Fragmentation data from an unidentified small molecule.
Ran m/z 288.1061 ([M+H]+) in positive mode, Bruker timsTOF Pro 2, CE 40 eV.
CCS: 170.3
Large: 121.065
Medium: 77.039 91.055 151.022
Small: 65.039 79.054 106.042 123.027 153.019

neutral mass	287.0980
precursor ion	C16H18NO2S+
fragments	151.022 C8H7OS+, 121.065 C8H9O+, 91.055 C7H7+
formula	C16H17NO2S
rdbe	9
smiles	O(C)c1cccc(CNC(=O)c2cc3c(s2)CCC3)c1
name	N-[(3-methoxyphenyl)methyl]-4H,5H,6H-cyclopenta[b]thiophene-2-carboxamide
